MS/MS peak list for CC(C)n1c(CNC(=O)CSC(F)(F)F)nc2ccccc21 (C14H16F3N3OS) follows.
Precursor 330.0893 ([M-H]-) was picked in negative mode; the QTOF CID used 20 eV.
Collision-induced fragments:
68.997 5 CF3-
74.971 8 C2FS-
94.978 21 C2HF2S-
100.968 100 CF3S-
114.984 24 C2H2F3S-
171.044 6
214.099 21 C12H12N3O-
330.090 52 C14H15F3N3OS-
